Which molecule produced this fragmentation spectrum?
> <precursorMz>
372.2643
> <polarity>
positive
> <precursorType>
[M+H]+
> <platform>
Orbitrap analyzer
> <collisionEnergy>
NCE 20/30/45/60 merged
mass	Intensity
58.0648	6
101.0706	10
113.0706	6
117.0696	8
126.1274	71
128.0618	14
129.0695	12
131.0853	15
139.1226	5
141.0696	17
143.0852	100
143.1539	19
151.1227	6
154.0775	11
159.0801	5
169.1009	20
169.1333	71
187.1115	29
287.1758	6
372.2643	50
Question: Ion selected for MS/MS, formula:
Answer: C22H34N3O2+
Question: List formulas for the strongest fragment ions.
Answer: 187.1115 C13H15O+, 169.1333 C9H17N2O+, 169.1009 C13H13+, 143.1539 C8H19N2+, 143.0852 C11H11+, 141.0696 C11H9+, 131.0853 C10H11+, 126.1274 C8H16N+
Question: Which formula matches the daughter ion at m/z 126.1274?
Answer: C8H16N+
Question: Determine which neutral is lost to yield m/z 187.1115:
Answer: C9H19N3O
Question: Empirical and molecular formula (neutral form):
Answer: C22H33N3O2
Question: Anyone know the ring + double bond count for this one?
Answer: 8
Question: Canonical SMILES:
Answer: CC(CN1CCCCC1)NC(=O)NC1c2ccccc2CC12CCOCC2
